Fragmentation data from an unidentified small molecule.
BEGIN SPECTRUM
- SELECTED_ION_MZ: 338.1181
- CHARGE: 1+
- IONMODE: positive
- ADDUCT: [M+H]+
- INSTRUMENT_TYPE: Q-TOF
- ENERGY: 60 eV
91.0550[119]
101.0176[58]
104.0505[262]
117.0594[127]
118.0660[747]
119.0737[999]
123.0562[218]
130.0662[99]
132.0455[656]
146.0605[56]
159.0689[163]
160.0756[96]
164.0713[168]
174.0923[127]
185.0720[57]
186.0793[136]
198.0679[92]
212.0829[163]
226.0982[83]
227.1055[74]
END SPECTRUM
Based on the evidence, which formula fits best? C15H19N3O4S. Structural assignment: CCc1cccc(C(=O)OC)c1NS(=O)(=O)c1cn(C)c(C)n1.
